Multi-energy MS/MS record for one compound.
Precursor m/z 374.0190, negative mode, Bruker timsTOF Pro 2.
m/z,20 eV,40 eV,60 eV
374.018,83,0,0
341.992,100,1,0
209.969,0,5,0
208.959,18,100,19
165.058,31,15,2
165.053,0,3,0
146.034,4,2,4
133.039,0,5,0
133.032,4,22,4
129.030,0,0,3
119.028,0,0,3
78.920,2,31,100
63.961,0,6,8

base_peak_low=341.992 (C12H13BrN3O2S-); base_peak_high=78.920 (Br-)
The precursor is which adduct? [M-H]-
Best-fit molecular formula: C13H18BrN3O3S
In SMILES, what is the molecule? C(C)(C)C(CS(=O)(=O)Nc1ncc2[nH]ccc2c1Br)OC
Identify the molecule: N-{4-bromo-1H-pyrrolo[2,3-c]pyridin-5-yl}-2-methoxy-3-methylbutane-1-sulfonamide
